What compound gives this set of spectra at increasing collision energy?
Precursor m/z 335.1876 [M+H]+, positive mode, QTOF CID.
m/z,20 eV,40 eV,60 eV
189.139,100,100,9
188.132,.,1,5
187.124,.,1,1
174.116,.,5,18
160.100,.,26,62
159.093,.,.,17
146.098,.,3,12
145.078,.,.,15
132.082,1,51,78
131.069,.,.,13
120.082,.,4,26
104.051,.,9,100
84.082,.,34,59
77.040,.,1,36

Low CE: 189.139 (C12H17N2+) most intense. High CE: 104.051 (C7H6N+) most intense.
FRAGMENTS: 189.139 C12H17N2+; 174.116 C11H14N2+; 160.100 C10H12N2+; 159.093 C10H11N2+; 146.098 C10H12N+; 145.078 C9H9N2+; 132.082 C9H10N+; 120.082 C8H10N+
FORMULA: C20H22N4O
SMILES: CC(c1nc(-c2ccccc2)no1)N1CCN(c2ccccc2)CC1
